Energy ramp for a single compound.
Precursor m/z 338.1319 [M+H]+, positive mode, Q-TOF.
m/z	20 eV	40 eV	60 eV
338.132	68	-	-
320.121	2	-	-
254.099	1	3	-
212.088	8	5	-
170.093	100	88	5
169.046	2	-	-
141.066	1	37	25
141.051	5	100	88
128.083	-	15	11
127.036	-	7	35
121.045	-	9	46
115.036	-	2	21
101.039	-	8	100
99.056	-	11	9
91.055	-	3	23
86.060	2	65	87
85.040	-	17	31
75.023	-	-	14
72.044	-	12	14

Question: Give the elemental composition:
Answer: C16H17F2N3O3
Question: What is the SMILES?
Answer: Cc1nnc(C2CN(C(=O)CCc3cccc(F)c3F)CCO2)o1
